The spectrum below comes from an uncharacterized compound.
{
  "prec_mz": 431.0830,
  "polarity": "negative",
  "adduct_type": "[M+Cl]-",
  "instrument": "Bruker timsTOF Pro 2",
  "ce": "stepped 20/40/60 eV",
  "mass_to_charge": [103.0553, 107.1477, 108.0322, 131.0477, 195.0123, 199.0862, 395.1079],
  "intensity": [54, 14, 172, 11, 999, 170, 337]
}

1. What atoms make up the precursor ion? C21H20ClN2O4S-
2. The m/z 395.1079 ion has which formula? C21H19N2O4S-
3. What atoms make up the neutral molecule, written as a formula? C21H20N2O4S
4. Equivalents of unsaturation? 13
5. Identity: 2-(ethanesulfonyl)-N-[6-(4-methylphenoxy)pyridin-3-yl]benzamide
6. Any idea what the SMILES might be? CCS(=O)(=O)c1ccccc1C(=O)Nc1ccc(Oc2ccc(C)cc2)nc1
